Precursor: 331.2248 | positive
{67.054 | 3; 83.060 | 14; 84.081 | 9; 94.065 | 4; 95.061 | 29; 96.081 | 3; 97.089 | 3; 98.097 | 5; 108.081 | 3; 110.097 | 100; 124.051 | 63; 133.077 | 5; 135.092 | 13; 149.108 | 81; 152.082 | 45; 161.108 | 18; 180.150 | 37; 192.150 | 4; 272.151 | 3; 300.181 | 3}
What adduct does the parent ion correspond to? [M+H]+
Formulas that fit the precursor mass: C17H26N6O (+2.2 ppm), C11H28F2N6O3 (-4.8 ppm), C19H32F2S (-5.3 ppm), C14H30N6OS (-8.0 ppm), C18H31FO4 (-9.4 ppm); 17 CHNOPSFCl formulas within 10 ppm
Suggest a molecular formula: C17H26N6O
Which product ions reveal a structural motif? 84.081 = tetrahydropyridinium (piperidine type)
SMILES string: CCOc1cc(NCC2CCCN(C)C2c2ccnn2C)ncn1
Which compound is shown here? 6-ethoxy-N-{[(2R,3S)-1-methyl-2-(1-methyl-1H-pyrazol-5-yl)piperidin-3-yl]methyl}pyrimidin-4-amine
Which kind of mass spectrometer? Bruker timsTOF Pro 2
Collision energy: 40 eV
Collision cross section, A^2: 179.7
